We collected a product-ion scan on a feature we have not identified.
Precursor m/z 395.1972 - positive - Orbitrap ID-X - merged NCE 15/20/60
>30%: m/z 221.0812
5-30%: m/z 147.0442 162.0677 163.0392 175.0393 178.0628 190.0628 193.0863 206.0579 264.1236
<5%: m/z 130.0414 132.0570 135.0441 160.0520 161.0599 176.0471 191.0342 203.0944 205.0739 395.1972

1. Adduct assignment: [M+H]+
2. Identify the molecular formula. C23H26N2O4
3. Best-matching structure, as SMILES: COc1cc(C=CC(=O)NCCn2c(C)cc3ccccc32)cc(OC)c1OC
4. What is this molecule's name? TG4-155
